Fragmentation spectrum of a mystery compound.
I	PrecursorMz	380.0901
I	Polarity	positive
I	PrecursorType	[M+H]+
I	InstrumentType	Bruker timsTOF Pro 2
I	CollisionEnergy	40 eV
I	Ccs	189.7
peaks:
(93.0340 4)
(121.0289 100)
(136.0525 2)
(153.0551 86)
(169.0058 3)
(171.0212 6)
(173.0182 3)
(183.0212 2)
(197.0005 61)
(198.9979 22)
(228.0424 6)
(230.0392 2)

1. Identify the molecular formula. C18H18ClNO6
2. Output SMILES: COC(=O)c1cc(CN(C)C(=O)c2cc(Cl)c3c(c2)OCCO3)oc1C
